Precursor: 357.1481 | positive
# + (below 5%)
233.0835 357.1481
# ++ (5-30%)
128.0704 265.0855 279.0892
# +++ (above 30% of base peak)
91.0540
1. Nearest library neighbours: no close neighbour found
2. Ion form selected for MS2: [M+H]+
3. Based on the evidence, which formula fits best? C16H24N2O5S
4. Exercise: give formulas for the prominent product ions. 265.0855 C9H17N2O5S+, 128.0704 C6H10NO2+, 91.0540 C7H7+
5. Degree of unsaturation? 6
6. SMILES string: COCCN(Cc1ccccc1)S(=O)(=O)N1CCC(C(=O)O)CC1
7. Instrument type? Orbitrap ID-X
8. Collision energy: 20% (normalized)
